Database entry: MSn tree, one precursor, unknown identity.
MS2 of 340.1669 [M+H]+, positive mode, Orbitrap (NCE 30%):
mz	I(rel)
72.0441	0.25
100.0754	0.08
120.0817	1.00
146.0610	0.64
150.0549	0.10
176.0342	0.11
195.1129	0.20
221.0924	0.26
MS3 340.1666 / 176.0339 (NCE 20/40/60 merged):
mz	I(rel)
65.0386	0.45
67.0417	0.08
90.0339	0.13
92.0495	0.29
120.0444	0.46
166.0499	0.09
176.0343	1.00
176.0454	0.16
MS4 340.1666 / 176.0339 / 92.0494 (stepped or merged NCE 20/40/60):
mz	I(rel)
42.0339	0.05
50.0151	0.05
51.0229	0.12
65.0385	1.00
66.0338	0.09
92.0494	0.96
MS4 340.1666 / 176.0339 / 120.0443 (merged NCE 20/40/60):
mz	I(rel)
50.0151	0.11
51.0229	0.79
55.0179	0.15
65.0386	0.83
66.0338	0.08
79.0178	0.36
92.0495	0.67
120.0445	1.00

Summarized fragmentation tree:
C16H23FN3O4+, minus C7H17FN2O gives C9H6NO3+, minus C3O3 gives C6H6N+
C16H23FN3O4+, minus C7H17FN2O gives C9H6NO3+, minus C2O2 gives C7H6NO+
FORMULA	C16H22FN3O4
SMILES	N1(C(=O)Nc2ccc(C(=O)N(C)C)cc2OC)CCC(F)(CO)C1
